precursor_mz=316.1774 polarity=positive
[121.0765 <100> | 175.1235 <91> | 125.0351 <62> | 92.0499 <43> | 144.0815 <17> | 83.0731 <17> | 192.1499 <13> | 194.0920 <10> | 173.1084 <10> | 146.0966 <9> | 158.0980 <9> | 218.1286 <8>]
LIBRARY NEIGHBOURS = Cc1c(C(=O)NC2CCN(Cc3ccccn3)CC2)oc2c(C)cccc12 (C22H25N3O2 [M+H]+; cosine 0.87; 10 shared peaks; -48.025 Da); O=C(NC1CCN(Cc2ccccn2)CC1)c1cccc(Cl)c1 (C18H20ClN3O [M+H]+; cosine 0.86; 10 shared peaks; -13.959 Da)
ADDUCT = [M+H]+
NEUTRAL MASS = 315.1695
FORMULA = C16H21N5O2
FRAGMENTS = 175.1235 C11H15N2+; 144.0815 C10H10N+; 125.0351 C5H5N2O2+; 121.0765 C7H9N2+; 92.0499 C6H6N+
SMILES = Cn1cc(C(=O)NC2CCN(Cc3ccccn3)CC2)[nH]c1=O
NAME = 1-methyl-2-oxo-N-{1-[(pyridin-2-yl)methyl]piperidin-4-yl}-2,3-dihydro-1H-imidazole-4-carboxamide
INSTRUMENT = Bruker timsTOF Pro 2
COLLISION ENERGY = 40 eV
CCS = 179.0
